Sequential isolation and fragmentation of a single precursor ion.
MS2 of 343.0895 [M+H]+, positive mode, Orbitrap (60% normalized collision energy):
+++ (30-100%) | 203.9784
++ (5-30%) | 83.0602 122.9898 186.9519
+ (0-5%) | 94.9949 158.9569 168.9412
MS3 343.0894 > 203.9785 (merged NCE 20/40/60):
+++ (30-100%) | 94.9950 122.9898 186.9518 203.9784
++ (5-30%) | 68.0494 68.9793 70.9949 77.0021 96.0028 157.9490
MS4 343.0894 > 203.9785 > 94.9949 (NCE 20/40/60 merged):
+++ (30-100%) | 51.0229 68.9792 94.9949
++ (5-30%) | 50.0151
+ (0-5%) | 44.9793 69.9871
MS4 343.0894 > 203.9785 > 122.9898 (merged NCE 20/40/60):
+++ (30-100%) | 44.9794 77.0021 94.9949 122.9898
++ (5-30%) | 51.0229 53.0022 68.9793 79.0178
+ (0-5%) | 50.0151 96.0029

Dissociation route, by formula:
C13H19N4O3S2+ -(C7H13N3)-> C6H6NO3S2+ -(CH3NO3S)-> C5H3S+
C13H19N4O3S2+ -(C7H13N3)-> C6H6NO3S2+ -(H3NO2S)-> C6H3OS+
1. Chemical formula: C13H18N4O3S2
2. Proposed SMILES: Cc1cc(S(N)(=O)=O)sc1C(=O)NCCCn1ccnc1C
